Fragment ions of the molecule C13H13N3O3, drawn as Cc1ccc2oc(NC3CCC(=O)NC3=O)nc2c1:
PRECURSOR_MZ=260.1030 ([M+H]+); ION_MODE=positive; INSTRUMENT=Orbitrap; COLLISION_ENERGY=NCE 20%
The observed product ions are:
peaks = {149.0710: (45, "C8H9N2O+"), 187.0869: (7, "C11H11N2O+"), 215.0819: (52, "C12H11N2O2+"), 232.1084: (7, "C12H14N3O2+"), 233.0926: 3, 260.1033: (100, "C13H14N3O3+")}
